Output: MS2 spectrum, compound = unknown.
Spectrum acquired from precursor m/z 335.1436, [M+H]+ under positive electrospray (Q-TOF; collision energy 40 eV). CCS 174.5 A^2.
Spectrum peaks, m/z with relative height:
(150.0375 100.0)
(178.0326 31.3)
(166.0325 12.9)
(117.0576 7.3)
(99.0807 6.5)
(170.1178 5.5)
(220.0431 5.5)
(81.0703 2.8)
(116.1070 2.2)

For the [M+H]+ case the neutral comes to 335.1436 - 1.0073 = 334.1363 Da.
Formula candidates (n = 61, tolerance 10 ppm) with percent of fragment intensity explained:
C14H23FN2O4S +0.2 ppm, 79%
C10H22N8OS2 +1.6 ppm, 79%
C17H22N2O3S +3.6 ppm, 100%
C15H19FN6S -3.8 ppm, 63%
C12H23ClN6OS +6.2 ppm, 79%
Result: C17H22N2O3S explains the most MS/MS signal at +3.6 ppm, RDBE 8.
Consistent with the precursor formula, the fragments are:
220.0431 C11H10NO2S+, loss of C6H13NO
178.0326 C9H8NOS+, loss of C8H15NO2
170.1178 C9H16NO2+, loss of C8H7NOS
166.0325 C8H8NOS+, loss of C9H15NO2
150.0375 C8H8NS+, loss of C9H15NO3
117.0576 C8H7N+, loss of C9H16NO3S
99.0807 C6H11O+, loss of C11H12N2O2S
Here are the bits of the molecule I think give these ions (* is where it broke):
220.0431 *C(=O)CCN1C(=O)CSc2ccccc21
178.0326 *CN1C(=O)CSc2ccccc21
170.1178 *CCC(=O)NC(C)C1CCCO1
166.0325 *N1C(=O)CSc2ccccc21
Assigned: 3-(3-oxo-3,4-dihydro-2H-1,4-benzothiazin-4-yl)-N-[1-(oxolan-2-yl)ethyl]propanamide / C17H22N2O3S / CC(NC(=O)CCN1C(=O)CSc2ccccc21)C1CCCO1
